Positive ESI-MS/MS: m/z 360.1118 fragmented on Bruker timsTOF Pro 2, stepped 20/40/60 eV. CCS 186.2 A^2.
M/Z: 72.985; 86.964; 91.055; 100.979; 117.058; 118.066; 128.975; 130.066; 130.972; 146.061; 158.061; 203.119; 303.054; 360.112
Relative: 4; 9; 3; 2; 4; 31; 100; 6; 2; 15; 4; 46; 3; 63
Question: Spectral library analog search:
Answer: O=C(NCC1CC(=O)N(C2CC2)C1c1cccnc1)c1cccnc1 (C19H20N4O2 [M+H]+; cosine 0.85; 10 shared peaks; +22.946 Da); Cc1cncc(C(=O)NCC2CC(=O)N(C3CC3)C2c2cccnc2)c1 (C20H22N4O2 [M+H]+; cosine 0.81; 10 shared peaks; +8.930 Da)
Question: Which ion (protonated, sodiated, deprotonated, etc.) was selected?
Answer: [M+H]+
Question: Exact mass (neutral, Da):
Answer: 359.1037
Question: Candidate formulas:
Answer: C10H18N9O2PS (+1.0 ppm), C18H18ClN3O3 (+2.4 ppm), C13H19Cl2N7O (+4.8 ppm), C14H16F3N5OS (+4.9 ppm), C13H15F6N3O2 (-6.5 ppm); 92 CHNOPSFCl formulas within 10 ppm
Question: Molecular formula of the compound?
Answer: C18H18ClN3O3
Question: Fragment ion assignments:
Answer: 203.119 C12H15N2O+; 128.975 C5H2ClO2+; 118.066 C8H8N+
Question: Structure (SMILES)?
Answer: O=C(NCC1CC(=O)N(C2CC2)C1c1cccnc1)c1ccoc1Cl
